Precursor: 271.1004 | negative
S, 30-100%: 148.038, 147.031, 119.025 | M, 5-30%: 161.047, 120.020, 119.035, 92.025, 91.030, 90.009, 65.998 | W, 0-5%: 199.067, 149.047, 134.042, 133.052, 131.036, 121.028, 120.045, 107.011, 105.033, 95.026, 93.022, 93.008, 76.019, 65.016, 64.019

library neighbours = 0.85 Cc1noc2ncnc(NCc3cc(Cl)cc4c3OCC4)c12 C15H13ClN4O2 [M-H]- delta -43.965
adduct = [M-H]-
neutral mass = 272.1073
candidate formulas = C14H13FN4O (+1.2 ppm), C16H17ClN2 (-1.3 ppm), C14H16N4S (-6.9 ppm); 28 CHNOPSFCl formulas within 10 ppm
formula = C14H13FN4O
fragments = 148.038 C6H4N4O-, 147.031 C6H3N4O-, 120.020 C5H2N3O-, 119.025 C6H3N2O-, 90.009 C4N3-
smiles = Cc1cc(CNc2ncnc3onc(C)c23)ccc1F
name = N-[(4-fluoro-3-methylphenyl)methyl]-3-methyl-[1,2]oxazolo[5,4-d]pyrimidin-4-amine
instrument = Bruker timsTOF Pro 2
collision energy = 60 eV
ccs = 163.4
